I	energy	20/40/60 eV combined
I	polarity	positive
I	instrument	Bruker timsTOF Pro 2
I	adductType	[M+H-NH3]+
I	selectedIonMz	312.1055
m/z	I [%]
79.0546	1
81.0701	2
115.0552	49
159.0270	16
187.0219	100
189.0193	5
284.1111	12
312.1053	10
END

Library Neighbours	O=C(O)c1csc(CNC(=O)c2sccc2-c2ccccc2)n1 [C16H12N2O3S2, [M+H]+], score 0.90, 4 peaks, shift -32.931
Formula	C18H20N2O2S
Smiles	NC(=O)C1(CNC(=O)c2sccc2-c2ccccc2)CCCC1
